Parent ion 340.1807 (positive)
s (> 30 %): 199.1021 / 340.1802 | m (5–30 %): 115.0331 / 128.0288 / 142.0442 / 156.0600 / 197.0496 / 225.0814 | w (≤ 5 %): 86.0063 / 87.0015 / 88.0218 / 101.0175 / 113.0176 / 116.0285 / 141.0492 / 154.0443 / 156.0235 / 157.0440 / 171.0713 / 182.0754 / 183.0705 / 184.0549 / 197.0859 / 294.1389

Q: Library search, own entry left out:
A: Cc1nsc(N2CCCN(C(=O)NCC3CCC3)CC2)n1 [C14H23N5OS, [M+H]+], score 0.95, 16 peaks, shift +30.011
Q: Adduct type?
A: [M+H]+
Q: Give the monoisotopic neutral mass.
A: 339.1729
Q: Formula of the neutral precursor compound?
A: C15H25N5O2S
Q: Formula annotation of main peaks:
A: 225.0814 C9H13N4OS+; 199.1021 C8H15N4S+; 156.0600 C6H10N3S+
Q: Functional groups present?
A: urea
Q: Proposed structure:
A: CCOC1CC(NC(=O)N2CCCN(c3nc(C)ns3)CC2)C1
Q: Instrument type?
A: Bruker timsTOF Pro 2
Q: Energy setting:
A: stepped 20/40/60 eV
Q: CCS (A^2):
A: 174.4
